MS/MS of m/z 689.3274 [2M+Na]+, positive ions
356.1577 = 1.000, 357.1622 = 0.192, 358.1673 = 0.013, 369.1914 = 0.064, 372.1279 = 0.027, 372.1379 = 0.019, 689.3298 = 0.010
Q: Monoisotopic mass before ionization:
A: 333.1689
Q: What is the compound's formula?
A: C17H23N3O4
Q: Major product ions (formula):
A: 356.1577 C17H23N3NaO4+
Q: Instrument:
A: Bruker timsTOF Pro 2
Q: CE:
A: 20/40/60 eV combined
Q: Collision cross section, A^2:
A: 259.9
